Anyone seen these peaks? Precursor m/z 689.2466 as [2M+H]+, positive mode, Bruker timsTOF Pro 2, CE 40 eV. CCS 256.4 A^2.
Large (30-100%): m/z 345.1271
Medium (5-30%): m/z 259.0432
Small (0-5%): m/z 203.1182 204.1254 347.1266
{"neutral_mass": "344.1195", "formula": "C18H20N2O3S", "fragments": "259.0432 C14H11O3S+", "groups": "amide, sulfone, primary amine, benzene ring, pyrrolidine", "smiles": "NC1CCN(C(=O)c2cccc(CS(=O)(=O)c3ccccc3)c2)C1"}
